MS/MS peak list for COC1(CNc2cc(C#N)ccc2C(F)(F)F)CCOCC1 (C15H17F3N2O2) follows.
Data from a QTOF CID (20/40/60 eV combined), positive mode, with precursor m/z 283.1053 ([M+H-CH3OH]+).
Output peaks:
67.054/24 "C5H7+"
69.070/8 "C5H9+"
77.038/14 "C6H5+"
79.054/18 "C6H7+"
97.065/100 "C6H9O+"
125.020/7 "C7H3F2+"
152.031/17 "C8H4F2N+"
170.021/22 "C8H3F3N+"
179.042/10
197.033/10 "C9H4F3N2+"
265.096/15 "C14H12F3N2+"
283.106/30 "C14H14F3N2O+"
